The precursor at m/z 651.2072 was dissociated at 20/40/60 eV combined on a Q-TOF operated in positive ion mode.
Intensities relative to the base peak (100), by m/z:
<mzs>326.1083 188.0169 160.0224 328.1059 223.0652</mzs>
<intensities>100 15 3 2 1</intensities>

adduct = [2M+H]+
formula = C16H15N5OS
smiles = Cc1nnc2n1CCN(C(=O)c1cnc(-c3ccccc3)s1)C2
name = 5-{3-methyl-5H,6H,7H,8H-[1,2,4]triazolo[4,3-a]pyrazine-7-carbonyl}-2-phenyl-1,3-thiazole
